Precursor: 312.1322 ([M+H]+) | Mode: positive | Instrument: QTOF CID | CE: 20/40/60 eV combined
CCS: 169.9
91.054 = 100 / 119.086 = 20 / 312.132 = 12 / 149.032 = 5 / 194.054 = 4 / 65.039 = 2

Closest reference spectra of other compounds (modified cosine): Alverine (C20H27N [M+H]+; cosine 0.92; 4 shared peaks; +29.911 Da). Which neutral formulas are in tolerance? C10H22N3O6P (+1.0 ppm), C15H16F3N3O (+1.2 ppm), C13H21N5S2 (+3.5 ppm); 36 CHNOPSFCl formulas within 10 ppm. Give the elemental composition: C15H16F3N3O. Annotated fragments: 194.054 C6H7F3N3O+; 149.032 C5H4F3N2+; 119.086 C9H11+; 91.054 C7H7+. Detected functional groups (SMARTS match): amide, benzene ring, pyrazole, trifluoromethyl. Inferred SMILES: CC(CNC(=O)Cn1ccc(C(F)(F)F)n1)c1ccccc1.
